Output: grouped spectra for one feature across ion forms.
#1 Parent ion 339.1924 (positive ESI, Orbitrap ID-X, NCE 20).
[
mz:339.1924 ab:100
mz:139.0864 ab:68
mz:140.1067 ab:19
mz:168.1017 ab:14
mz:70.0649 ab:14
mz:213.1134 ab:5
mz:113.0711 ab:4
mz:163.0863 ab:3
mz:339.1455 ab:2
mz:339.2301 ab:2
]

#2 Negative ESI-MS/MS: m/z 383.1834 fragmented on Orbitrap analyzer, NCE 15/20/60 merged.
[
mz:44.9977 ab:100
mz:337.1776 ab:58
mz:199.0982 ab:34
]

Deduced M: 338.1851 from 339.1924 as [M+H]+; 338.1852 from 383.1834 as [M+HCOO]-.
Which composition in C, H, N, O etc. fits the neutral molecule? C18H22N6O. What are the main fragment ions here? from the [M+HCOO]- precursor, 337.1776 C18H21N6O-, 199.0982 C11H11N4-. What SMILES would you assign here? COCCn1cc(CNc2nc(-c3cccnc3)nc(C)c2C)cn1.
